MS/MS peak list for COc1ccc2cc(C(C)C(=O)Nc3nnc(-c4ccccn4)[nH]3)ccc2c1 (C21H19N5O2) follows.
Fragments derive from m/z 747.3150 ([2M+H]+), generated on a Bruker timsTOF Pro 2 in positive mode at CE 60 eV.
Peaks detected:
mz,intensity,formula
374.162,81,C21H20N5O2+
188.057,7,C8H6N5O+
187.101,2,
185.097,46,C13H13O+
163.077,3,
162.078,100,C7H8N5+
CCS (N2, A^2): 261.5
